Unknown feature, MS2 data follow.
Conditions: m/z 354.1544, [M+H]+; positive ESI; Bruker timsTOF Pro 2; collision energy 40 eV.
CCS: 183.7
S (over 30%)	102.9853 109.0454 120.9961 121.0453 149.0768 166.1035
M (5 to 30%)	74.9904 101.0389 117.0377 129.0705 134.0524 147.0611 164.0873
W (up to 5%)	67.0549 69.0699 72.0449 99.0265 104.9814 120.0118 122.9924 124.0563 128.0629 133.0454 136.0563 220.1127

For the [M+H]+ case the neutral comes to 354.1544 - 1.0073 = 353.1471 Da.
At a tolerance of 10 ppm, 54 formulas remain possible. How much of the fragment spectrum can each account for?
C18H22ClF2N3 +0.3 ppm, 95%
C14H23F3N3O2P -2.5 ppm, 95%
C18H24FNO3S +2.9 ppm, 100%
C12H25FN5O2PS +5.8 ppm, 97%
Top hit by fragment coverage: C18H24FNO3S [+2.9 ppm, RDBE 7]
Peak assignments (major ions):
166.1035 C10H13FN+, loss of C8H12O3S
149.0768 C10H10F+, loss of C8H15NO3S
121.0453 C8H6F+, loss of C10H19NO3S
120.9961 C3H5O3S+, loss of C15H20FN
109.0454 C7H6F+, loss of C11H19NO3S; fluorobenzyl
102.9853 C3H3O2S+, loss of C15H22FNO
74.9904 C2H3OS+, loss of C16H22FNO2
Structural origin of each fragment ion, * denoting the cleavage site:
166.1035 *NCC1(c2ccc(F)cc2)CC1
149.0768 *CC1(c2ccc(F)cc2)CC1
120.9961 *C(=O)CCS(*)(=O)=O
The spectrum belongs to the C18H24FNO3S compound O=C(CCS(=O)(=O)C1CCCC1)NCC1(c2ccc(F)cc2)CC1.
